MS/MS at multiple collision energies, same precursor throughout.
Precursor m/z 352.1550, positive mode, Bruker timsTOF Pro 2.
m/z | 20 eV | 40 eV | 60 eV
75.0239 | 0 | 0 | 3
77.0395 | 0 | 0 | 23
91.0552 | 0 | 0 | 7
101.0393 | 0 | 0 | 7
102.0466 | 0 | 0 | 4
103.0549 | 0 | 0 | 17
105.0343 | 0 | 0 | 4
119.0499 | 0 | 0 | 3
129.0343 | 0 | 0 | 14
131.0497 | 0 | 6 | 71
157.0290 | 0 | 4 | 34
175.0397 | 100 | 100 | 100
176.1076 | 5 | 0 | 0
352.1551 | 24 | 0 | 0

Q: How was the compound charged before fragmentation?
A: [M+H]+
Q: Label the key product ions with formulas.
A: 175.0397 C10H7O3+; 157.0290 C10H5O2+; 131.0497 C9H7O+; 129.0343 C9H5O+; 103.0549 C8H7+; 77.0395 C6H5+
Q: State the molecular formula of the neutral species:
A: C21H21NO4
Q: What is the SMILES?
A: CC1COC(c2ccccc2)CN1Cc1ccc2oc(C(=O)O)cc2c1
Q: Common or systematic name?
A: 5-[(5-methyl-2-phenylmorpholin-4-yl)methyl]-1-benzofuran-2-carboxylic acid
